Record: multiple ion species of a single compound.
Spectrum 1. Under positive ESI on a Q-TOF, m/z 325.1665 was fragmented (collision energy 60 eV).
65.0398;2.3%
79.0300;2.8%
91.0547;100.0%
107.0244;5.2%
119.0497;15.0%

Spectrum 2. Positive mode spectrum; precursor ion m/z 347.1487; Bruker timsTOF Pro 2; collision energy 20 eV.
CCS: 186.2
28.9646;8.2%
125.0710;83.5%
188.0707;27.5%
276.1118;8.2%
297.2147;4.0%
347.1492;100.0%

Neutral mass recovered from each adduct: 324.1592 from 325.1665 as [M+H]+, 324.1595 from 347.1487 as [M+Na]+.
Q: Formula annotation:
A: C18H20N4O2
Q: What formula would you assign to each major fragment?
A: from the [M+H]+ precursor, 119.0497 C8H7O+, 107.0244 C5H3N2O+, 91.0547 C7H7+
Q: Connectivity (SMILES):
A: Cc1ccccc1C(=O)NC1CCN(C(=O)c2cncnc2)CC1
